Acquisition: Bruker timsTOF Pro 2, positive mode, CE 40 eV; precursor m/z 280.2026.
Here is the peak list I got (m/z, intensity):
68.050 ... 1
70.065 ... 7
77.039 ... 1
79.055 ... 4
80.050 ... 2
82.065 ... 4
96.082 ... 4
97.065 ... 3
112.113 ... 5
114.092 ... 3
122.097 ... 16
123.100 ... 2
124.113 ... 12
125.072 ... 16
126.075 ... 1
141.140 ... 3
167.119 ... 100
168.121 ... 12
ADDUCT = [M+H]+
FORMULA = C15H25N3O2
SMILES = O=C(NCC1CCN(C2CC2)C1)NC1CC2CCC1O2
